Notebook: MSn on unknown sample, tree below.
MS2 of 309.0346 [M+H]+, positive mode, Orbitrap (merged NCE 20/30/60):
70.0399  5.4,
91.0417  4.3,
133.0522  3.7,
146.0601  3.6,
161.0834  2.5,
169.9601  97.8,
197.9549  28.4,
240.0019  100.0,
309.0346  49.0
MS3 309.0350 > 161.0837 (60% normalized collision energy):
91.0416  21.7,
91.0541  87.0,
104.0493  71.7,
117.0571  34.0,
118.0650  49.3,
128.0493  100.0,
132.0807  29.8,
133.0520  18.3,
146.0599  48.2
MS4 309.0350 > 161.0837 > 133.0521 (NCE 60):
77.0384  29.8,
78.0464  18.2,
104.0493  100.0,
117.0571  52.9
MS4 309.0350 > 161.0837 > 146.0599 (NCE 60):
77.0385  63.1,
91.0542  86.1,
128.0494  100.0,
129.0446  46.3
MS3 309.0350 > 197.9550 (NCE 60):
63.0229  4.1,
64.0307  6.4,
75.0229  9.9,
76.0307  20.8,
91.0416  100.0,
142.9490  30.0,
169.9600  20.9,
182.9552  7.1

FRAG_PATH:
C12H14BrN4O+ -(C2H3BrN3)-> C10H11NO+ -(C2H4)-> C8H7NO+
C12H14BrN4O+ -(C2H3BrN3)-> C10H11NO+ -(CH3)-> C9H8NO+
C12H14BrN4O+ -(C5H9N3)-> C7H5BrNO+
Molecular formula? C12H13BrN4O
Compound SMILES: CC(Cn1cncn1)C(=O)Nc1ccc(Br)cc1
